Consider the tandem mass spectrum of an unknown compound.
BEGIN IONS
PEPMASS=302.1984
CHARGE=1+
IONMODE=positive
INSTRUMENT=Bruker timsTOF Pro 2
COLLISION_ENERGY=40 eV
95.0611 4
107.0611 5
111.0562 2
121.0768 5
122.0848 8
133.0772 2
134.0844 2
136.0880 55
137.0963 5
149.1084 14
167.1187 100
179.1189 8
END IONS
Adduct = [M+H]+
Neutral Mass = 301.1903
Precursor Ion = C16H24N5O+
Fragments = 167.1187 C9H15N2O+; 149.1084 C9H13N2+; 136.0880 C7H10N3+
Formula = C16H23N5O
Rdbe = 8
Groups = aniline nitrogen; imidazole; pyrimidine
Smiles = Cc1cnc(NCC2CCCOC2c2nccn2C)nc1C
